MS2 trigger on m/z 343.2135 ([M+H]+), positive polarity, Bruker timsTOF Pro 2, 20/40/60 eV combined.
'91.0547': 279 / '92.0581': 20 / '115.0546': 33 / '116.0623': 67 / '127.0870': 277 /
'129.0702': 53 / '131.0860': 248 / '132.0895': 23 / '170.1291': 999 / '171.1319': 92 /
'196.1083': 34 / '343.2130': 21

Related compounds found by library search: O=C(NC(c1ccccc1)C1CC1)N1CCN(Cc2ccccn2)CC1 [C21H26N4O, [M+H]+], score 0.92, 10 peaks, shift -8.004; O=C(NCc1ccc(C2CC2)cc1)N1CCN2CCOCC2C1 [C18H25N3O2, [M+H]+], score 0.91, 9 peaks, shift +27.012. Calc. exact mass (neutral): 342.2056. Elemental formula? C19H26N4O2. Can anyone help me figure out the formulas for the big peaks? 170.1291 C8H16N3O+; 131.0860 C10H11+; 127.0870 C6H11N2O+; 116.0623 C9H8+; 91.0547 C7H7+. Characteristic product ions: 91.0547 = benzyl/tropylium. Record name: 1-[1-(3-tert-butyl-1,2,4-oxadiazol-5-yl)ethyl]-3-[(1r,3r)-3-phenylcyclobutyl]urea. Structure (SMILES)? CC(NC(=O)NC1CC(c2ccccc2)C1)c1nc(C(C)(C)C)no1.
